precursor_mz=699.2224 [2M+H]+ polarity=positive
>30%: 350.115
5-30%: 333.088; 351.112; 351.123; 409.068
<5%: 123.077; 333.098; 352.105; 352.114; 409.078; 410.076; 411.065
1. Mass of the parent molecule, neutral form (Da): 349.1072
2. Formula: C14H18F3N3O2S
3. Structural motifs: amide, primary amine, pyrrolidine, thiazole, trifluoromethyl
4. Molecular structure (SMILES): c1sc(C(F)(F)F)nc1C(=O)N1CC(CN)C2(CCOCC2)C1
5. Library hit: 1-{2-[2-(trifluoromethyl)-1,3-thiazole-4-carbonyl]-8-oxa-2-azaspiro[4.5]decan-4-yl}methanamine
6. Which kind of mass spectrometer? Bruker timsTOF Pro 2
7. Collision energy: stepped 20/40/60 eV
8. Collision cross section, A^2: 248.2
